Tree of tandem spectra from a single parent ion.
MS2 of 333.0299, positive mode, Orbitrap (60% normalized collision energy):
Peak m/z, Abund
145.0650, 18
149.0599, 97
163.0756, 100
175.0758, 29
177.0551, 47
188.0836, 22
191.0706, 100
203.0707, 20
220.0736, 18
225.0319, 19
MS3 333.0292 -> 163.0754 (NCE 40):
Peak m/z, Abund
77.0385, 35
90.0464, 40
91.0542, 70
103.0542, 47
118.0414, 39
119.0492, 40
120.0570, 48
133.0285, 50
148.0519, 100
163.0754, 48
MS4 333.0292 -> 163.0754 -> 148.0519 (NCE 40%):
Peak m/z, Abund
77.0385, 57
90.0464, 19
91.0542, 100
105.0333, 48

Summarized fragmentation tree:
C14H15Cl2O5+ -(C4H4Cl2O3)-> C10H11O2+ -(CH3)-> C9H8O2+
Adduct: [M+H]+
Formula: C14H14Cl2O5
Smiles: COc1cc(OC)c2c(=O)oc(CC(O)C(Cl)Cl)cc2c1
Name: 3-(3,3-dichloro-2-hydroxypropyl)-6,8-dimethoxyisochromen-1-one
